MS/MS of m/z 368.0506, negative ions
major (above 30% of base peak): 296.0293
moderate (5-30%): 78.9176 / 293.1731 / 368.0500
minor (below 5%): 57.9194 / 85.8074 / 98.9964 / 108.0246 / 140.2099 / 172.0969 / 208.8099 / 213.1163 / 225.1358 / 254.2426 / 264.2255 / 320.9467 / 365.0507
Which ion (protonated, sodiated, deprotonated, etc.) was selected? [M-H]-. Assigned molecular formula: C16H20BrNO4. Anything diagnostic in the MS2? 78.9176 = bromide. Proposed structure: Cc1ccc(C(=O)N(CCC(=O)O)C2CCOCC2)cc1Br. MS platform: Bruker timsTOF Pro 2. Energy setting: 20 eV. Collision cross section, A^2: 191.9.
